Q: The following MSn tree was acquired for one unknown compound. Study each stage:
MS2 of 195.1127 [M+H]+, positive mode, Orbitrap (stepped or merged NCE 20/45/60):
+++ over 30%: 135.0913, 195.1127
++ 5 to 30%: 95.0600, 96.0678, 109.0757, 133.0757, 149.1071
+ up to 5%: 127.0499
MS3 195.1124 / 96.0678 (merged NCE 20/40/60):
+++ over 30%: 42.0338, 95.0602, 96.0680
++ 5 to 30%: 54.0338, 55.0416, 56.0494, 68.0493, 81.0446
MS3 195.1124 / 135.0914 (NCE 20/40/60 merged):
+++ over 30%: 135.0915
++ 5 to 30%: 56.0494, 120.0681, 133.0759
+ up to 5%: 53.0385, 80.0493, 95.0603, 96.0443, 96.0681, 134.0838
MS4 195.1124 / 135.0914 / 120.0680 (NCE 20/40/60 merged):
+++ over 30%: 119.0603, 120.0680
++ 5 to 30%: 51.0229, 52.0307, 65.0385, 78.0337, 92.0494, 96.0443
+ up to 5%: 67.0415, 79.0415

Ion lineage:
C10H15N2O2+, minus C5H7O2 gives C5H8N2+
C10H15N2O2+, minus C2H4O2 gives C8H11N2+, minus CH3 gives C7H8N2+
- Which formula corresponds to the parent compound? C10H14N2O2
- Molecular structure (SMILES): c1c(C)nc2n1CC(C(=O)O)CC2C
